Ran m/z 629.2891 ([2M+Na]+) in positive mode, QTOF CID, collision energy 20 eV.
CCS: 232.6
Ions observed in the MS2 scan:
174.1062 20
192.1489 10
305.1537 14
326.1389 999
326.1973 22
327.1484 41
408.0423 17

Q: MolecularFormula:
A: C15H18FN5O
Q: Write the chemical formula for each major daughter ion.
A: 326.1389 C15H18FN5NaO+
Q: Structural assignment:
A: Cn1ccnc1C1CCN(C(=O)NCc2ncccc2F)C1
